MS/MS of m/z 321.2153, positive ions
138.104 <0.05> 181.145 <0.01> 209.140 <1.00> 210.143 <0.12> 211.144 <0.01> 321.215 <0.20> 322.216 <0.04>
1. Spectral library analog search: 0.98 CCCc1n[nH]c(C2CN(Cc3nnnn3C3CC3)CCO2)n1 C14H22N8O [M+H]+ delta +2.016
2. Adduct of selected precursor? [M+H]+
3. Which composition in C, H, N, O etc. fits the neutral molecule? C14H24N8O
4. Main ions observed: 209.140 C10H17N4O+, 138.104 C7H12N3+
5. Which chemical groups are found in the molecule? tertiary amine; morpholine
6. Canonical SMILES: CCCc1n[nH]c(C2CN(Cc3nnnn3CCC)CCO2)n1
7. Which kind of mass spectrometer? Bruker timsTOF Pro 2
8. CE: 20 eV
9. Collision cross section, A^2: 176.8
